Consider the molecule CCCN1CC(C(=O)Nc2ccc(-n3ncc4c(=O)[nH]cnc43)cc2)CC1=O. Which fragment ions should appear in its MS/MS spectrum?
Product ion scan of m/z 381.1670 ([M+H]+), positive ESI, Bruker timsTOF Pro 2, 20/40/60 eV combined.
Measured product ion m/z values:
72.081:59[C4H10N+] 84.045:13[C4H6NO+] 126.092:9[C7H12NO+] 146.073:2 154.087:3[C8H12NO2+] 156.056:4 173.082:16 184.050:2 201.078:12 227.092:4 228.089:74[C11H10N5O+] 255.087:4 282.098:9[C14H12N5O2+] 310.093:31[C15H12N5O3+] 381.167:100[C19H21N6O3+]
CCS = 189.6
